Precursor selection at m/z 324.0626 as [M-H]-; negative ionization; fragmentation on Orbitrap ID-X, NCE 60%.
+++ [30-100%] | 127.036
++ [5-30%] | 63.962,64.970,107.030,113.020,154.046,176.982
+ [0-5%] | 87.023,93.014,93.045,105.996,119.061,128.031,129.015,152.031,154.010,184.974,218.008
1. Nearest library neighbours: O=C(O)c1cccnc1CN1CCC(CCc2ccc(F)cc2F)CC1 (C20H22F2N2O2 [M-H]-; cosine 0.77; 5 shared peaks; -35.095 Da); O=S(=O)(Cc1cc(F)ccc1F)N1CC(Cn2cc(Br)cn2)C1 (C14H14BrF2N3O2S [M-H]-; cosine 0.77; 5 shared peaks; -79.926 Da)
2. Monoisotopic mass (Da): 325.0697
3. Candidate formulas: C14H13F2N3O2S (+0.7 ppm), C16H17ClFNOS (-1.4 ppm), C11H17ClF5NS (+2.6 ppm), C9H13F6N3OS (+4.7 ppm); 36 CHNOPSFCl formulas within 5 ppm
4. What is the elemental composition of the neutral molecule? C14H13F2N3O2S
5. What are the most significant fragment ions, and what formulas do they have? 113.020 C6H3F2-, 64.970 HO2S-, 63.962 O2S-
6. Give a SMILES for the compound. c1(S(=O)(=O)NC2CN(c3ccccn3)C2)cc(F)cc(F)c1
